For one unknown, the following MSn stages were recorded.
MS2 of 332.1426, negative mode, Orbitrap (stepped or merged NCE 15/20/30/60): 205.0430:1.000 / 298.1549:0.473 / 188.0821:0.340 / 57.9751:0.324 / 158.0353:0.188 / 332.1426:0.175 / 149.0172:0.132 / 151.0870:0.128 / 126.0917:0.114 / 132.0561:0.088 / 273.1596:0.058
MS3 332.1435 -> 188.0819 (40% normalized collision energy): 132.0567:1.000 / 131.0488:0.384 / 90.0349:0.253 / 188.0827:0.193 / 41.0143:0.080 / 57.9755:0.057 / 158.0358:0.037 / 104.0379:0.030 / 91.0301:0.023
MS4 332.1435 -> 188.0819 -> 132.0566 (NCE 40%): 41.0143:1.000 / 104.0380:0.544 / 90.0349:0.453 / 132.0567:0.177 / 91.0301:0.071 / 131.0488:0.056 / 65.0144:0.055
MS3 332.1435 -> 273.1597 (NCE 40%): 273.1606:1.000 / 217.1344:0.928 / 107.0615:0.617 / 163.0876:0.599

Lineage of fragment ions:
C17H22N3O2S- -(CHNS)-> C16H21N2O2-
Adduct:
[M-H]-
What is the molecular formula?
C17H23N3O2S
Structure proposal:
CCC(=O)Nc1cccc(NC(=S)NC(=O)C2CCCCC2)c1
So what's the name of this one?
N-{[3-(propanoylamino)phenyl]carbamothioyl}cyclohexanecarboxamide
